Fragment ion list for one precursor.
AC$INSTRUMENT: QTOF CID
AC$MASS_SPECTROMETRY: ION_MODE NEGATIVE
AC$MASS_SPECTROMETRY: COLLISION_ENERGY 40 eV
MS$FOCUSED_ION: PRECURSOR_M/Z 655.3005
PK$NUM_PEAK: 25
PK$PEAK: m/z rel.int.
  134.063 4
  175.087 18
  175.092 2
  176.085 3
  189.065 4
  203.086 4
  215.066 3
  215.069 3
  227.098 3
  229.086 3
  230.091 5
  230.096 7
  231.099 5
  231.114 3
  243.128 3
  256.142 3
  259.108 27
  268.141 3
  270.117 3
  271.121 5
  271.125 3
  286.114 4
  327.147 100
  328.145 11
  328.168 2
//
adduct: [2M-H]-
formula: C17H20N4O3
smiles: CCc1onc(C)c1NC(=O)c1cc(C(C)C)nc2onc(C)c12
name: N-(5-ethyl-3-methyl-1,2-oxazol-4-yl)-3-methyl-6-(propan-2-yl)-[1,2]oxazolo[5,4-b]pyridine-4-carboxamide
